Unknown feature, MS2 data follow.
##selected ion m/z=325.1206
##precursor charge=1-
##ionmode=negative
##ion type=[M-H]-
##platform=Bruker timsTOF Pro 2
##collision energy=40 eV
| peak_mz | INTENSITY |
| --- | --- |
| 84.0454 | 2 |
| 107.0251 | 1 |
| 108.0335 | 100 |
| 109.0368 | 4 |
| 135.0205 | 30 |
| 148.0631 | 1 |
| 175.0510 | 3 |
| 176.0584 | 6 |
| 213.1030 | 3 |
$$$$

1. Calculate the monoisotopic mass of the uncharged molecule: 326.1267
2. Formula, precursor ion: C18H17N2O4-
3. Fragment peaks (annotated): 176.0584 C9H8N2O2-; 135.0205 C6H3N2O2-; 108.0335 C5H4N2O-
4. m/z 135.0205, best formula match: C6H3N2O2-
5. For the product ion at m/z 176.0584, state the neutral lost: C9H9O2
6. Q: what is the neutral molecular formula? C18H18N2O4
7. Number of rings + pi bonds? 11
8. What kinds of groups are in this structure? carboxylic acid; amide; benzene ring; pyridine
9. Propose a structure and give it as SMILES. Cc1ccc(Cn2cccc(NC(=O)C3CC3C(=O)O)c2=O)cc1
10. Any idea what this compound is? 2-({1-[(4-methylphenyl)methyl]-2-oxo-1,2-dihydropyridin-3-yl}carbamoyl)cyclopropane-1-carboxylic acid
